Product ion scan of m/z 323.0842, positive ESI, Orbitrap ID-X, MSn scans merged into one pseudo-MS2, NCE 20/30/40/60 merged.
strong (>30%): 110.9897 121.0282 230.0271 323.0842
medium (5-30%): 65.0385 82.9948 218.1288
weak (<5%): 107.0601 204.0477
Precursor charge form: [M+H]+. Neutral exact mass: 322.0776. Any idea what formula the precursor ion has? C18H15N2O2S+. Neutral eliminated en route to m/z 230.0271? C6H7N. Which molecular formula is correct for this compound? C18H14N2O2S. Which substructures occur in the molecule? amide; benzene ring; thiophene. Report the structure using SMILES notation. O=C(Nc1ccccc1)c1ccc(NC(=O)c2cccs2)cc1.
